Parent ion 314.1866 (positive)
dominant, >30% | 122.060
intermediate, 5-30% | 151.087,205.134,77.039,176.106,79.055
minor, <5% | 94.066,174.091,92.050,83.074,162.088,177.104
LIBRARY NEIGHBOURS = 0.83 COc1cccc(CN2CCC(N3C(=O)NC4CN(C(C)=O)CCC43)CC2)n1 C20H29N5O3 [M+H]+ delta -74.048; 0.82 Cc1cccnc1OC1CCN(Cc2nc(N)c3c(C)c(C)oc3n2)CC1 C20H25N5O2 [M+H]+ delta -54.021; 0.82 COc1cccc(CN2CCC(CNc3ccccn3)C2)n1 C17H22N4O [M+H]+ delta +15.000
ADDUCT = [M+H]+
FORMULA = C18H23N3O2
GROUPS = methoxy, tertiary amine, pyridine, piperidine
SMILES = COc1cccc(CN2CCC(Oc3ncccc3C)CC2)n1
INSTRUMENT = Bruker timsTOF Pro 2
COLLISION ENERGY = 40 eV
CCS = 178.6
